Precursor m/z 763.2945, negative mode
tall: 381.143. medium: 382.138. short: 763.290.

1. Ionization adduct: [2M-H]-
2. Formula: C19H21F3N2O3
3. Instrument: Bruker timsTOF Pro 2
4. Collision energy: 20 eV
5. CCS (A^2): 252.2
